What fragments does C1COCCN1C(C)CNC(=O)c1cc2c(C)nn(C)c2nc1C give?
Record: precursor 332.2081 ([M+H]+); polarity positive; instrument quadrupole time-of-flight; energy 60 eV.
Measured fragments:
(160.088 100%)
(188.083 88%)
(119.061 20%)
(92.050 18%)
(120.057 17%)
(133.077 17%)
(145.064 11%)
(144.057 9%)
(132.066 8%)
(131.061 6%)
(134.074 6%)
(118.054 5%)
(116.050 4%)
(106.066 4%)
(159.079 4%)
(117.053 3%)
(104.050 3%)
